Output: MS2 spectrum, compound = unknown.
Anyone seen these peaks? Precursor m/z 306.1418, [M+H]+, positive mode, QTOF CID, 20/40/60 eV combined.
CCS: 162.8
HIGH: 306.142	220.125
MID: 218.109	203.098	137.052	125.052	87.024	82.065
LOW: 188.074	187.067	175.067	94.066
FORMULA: C16H17F2N3O
SMILES: O=C(C1CC1F)N1CCC(c2nc3c(F)cccc3[nH]2)CC1
